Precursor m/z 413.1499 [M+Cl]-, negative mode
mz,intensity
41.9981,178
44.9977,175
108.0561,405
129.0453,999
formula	C20H22N6O2
fragments	129.0453 C8H5N2-, 108.0561 C5H6N3-, 41.9981 CNO-
rdbe	13
smiles	COC1CC(CNC(=O)c2cnc3cnccc3c2)N(c2cc(C)ncn2)C1
instrument	Orbitrap ID-X
collision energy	NCE 60%
